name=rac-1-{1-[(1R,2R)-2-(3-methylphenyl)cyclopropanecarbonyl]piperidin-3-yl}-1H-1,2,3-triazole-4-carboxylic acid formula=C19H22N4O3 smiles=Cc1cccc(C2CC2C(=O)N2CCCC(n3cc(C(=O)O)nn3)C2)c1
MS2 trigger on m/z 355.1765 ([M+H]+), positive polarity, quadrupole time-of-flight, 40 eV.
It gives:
84.081 / 100
141.070 / 71
131.086 / 67
144.057 / 62
159.081 / 52
91.055 / 14
115.055 / 14
116.063 / 9
169.077 / 6
123.092 / 5
129.070 / 5
105.070 / 4
82.066 / 3
CCS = 191.5
